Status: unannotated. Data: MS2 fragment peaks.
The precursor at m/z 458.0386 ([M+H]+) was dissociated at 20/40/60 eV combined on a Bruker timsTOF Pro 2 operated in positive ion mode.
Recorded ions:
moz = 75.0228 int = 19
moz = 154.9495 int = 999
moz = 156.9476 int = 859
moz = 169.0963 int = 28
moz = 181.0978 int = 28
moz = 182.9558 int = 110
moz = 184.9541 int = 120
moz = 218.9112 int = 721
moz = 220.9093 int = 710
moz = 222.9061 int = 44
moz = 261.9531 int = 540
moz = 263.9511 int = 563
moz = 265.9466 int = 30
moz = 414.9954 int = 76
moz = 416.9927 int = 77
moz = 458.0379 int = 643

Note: [M+H]+ assumed; M = 458.0386 - 1.0073 = 457.0313 Da.
Allowing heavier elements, C17H20BrN3O5S fits at +1.4 ppm (RDBE 9).
Subformula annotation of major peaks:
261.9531 C8H9BrNO2S+, loss of C9H12N2O3
218.9112 C6H4BrO2S+, loss of C11H17N3O3
154.9495 C6H4Br+, loss of C11H17N3O5S
Substructures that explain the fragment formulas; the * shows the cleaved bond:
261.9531 *CN(C)S(=O)(=O)c1ccc(Br)cc1
218.9112 *S(=O)(=O)c1ccc(Br)cc1
154.9495 *c1ccc(Br)cc1
Candidate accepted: O=S(=O)(c1ccc(Br)cc1)N(C)CC(=O)N1CC2(C)C(=O)NC(=O)C2(C)C1, C17H20BrN3O5S.
